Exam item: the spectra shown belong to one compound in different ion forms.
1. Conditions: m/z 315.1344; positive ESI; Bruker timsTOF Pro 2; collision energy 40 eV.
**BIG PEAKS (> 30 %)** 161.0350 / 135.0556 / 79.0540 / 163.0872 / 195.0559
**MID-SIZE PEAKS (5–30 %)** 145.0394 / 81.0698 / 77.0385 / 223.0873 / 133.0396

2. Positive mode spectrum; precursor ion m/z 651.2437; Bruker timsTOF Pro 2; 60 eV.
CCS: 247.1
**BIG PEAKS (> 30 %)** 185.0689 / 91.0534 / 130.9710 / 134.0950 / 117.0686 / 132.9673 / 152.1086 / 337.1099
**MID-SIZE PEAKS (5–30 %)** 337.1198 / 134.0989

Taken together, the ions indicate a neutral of 314.1271 from 315.1344 as [M+H]+, 314.1272 from 651.2437 as [2M+Na]+.
Question: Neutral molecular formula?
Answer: C17H18N2O4
Question: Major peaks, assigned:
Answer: from the [2M+Na]+ precursor, 185.0689 C9H10N2NaO+, 91.0534 C7H7+
Question: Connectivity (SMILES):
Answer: CCOc1ccc(C#N)cc1NC(=O)C1CC=CCC1C(=O)O
Question: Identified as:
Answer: 6-[(5-cyano-2-ethoxyphenyl)carbamoyl]cyclohex-3-ene-1-carboxylic acid
